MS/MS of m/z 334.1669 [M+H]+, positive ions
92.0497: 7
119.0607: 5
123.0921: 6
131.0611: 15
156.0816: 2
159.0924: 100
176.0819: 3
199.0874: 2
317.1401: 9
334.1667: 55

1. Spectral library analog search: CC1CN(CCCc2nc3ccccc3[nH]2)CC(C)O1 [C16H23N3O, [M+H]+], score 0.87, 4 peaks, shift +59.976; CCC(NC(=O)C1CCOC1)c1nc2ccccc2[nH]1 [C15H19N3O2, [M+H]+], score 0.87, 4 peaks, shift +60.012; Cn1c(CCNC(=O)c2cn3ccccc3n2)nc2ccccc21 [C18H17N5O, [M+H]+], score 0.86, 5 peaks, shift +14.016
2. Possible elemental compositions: C19H19N5O (+2.0 ppm), C11H23F4N5S (-4.2 ppm), C10H25ClFN5O4 (+5.1 ppm), C11H26ClF2N5S (+9.2 ppm); 36 CHNOPSFCl formulas within 10 ppm
3. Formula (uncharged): C19H19N5O
4. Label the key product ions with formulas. 317.1401 C19H17N4O+, 159.0924 C10H11N2+, 131.0611 C8H7N2+, 123.0921 C7H11N2+, 119.0607 C7H7N2+, 92.0497 C6H6N+
5. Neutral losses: H3N (ammonia) to 317.1401
6. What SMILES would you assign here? C(C#C)NC(=O)c1ccc(NCCCc2nc3ccccc3[nH]2)nc1
7. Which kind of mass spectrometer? Bruker timsTOF Pro 2
8. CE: 20/40/60 eV combined
9. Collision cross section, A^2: 182.6
